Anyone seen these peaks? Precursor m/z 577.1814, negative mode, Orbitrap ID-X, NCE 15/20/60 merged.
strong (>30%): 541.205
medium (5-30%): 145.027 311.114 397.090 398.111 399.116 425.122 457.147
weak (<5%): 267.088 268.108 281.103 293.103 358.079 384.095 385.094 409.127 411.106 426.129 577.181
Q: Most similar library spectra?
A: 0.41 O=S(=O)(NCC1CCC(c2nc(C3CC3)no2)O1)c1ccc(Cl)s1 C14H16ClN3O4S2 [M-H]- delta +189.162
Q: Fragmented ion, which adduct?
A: [M+Cl]-
Q: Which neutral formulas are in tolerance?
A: C17H40ClN4O11P (0.0 ppm), C28H29F3N4O4 (-3.9 ppm), C23H35N4O9P (-4.0 ppm); 239 CHNOPSFCl formulas within 5 ppm
Q: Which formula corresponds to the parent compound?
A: C28H29F3N4O4
Q: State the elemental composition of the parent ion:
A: C28H29ClF3N4O4-
Q: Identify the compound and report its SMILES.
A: O=C(Nc1cnc(C)c(-c2cnc(OC3CCOCC3)c(N3CCOCC3)c2)c1)c1cccc(C(F)(F)F)c1
